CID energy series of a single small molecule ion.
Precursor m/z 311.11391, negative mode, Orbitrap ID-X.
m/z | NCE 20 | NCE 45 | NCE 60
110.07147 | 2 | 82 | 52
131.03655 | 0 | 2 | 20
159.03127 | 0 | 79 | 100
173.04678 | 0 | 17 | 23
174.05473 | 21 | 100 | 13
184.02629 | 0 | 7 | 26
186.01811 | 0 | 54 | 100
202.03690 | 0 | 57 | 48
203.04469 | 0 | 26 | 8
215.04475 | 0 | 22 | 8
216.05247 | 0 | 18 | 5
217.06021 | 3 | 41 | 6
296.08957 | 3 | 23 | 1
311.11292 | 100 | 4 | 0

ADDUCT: [M-H]-
FRAGMENTS: 296.08957 C15H12N4O3-; 217.06021 C11H9N2O3-; 216.05247 C11H8N2O3-; 215.04475 C11H7N2O3-; 203.04469 C10H7N2O3-; 202.03690 C10H6N2O3-; 184.02629 C10H4N2O2-; 110.07147 C5H8N3-
FORMULA: C16H16N4O3
SMILES: COc1ccc2c(=O)c(C(=O)NCCc3cnc[nH]3)c[nH]c2c1
